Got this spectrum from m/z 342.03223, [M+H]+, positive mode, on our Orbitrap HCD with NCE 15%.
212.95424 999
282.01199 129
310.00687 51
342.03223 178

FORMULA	C14H16BrNO4
FRAGMENTS	310.00687 C13H13BrNO3+, 282.01199 C12H13BrNO2+, 212.95424 C8H6BrO2+
RDBE	7
GROUPS	ester, amide, methoxy, benzene ring, pyrrolidine, aryl bromide
SMILES	C(=O)(OC)C1CCCN1C(=O)c1ccc(OC)c(Br)c1
